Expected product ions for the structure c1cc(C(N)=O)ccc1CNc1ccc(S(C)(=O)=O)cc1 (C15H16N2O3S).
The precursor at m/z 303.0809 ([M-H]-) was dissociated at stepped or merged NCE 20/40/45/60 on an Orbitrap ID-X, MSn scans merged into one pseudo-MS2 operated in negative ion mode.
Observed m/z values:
- dominant (above 30% of base peak): 239.0826, 303.0809 [C15H15N2O3S-]
- intermediate (5-30%): 41.9984 [CNO-], 63.9624 [O2S-], 78.9859 [CH3O2S-], 120.0455 [C7H6NO-], 155.0173 [C7H7O2S-], 223.0878 [C14H11N2O-], 240.0905
- minor (below 5%): 118.0299 [C7H4NO-], 147.0561 [C8H7N2O-], 196.0767
